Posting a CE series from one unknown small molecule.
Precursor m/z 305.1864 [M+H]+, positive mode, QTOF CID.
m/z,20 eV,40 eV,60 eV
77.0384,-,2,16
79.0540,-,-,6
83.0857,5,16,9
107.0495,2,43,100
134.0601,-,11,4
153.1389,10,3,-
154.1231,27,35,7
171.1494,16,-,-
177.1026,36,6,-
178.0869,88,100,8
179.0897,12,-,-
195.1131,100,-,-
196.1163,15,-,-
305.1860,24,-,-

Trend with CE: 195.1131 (C10H15N2O2+) dominant early, 107.0495 (C7H7O+) dominant late.
Formula: C17H24N2O3
Structure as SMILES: O=C(Cc1cccc(O)c1)NCCNC(=O)CC1CCCC1
